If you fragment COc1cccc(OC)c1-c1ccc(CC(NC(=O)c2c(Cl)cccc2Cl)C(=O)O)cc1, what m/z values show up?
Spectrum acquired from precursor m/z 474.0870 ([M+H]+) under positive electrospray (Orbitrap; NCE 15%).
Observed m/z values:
172.956 100 C7H3Cl2O+
256.134 29 C16H18NO2+
428.081 88 C23H20Cl2NO3+
474.088 7 C24H22Cl2NO5+
